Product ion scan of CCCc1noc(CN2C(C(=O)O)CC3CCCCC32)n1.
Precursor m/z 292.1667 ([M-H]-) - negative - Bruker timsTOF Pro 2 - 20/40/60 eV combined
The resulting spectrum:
292.168:10 248.176:59 195.113:13 179.119:100 177.103:12 168.101:8 167.118:21 161.107:7
Ion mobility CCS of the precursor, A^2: 178.6
